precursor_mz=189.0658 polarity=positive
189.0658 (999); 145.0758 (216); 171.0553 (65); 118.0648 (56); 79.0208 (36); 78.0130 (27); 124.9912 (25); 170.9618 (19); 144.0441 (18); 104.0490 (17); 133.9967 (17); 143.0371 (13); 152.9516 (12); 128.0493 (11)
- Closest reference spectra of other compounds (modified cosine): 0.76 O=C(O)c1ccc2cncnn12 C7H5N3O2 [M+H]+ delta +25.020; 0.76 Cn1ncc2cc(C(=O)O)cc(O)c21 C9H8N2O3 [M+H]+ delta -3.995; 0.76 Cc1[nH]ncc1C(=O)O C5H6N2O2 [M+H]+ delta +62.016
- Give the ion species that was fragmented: [M+H]+
- exact_mass_neutral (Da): 188.0586
- Suggest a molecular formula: C10H8N2O2
- Ion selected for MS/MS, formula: C10H9N2O2+
- What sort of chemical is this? Organoheterocyclic compounds > Azoles
- Proper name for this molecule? 1-Phenyl-1H-pyrazole-4-carboxylic acid
- Best-matching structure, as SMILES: O=C(O)c1cnn(-c2ccccc2)c1
- Instrument: Orbitrap ID-X
- Which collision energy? NCE 20%
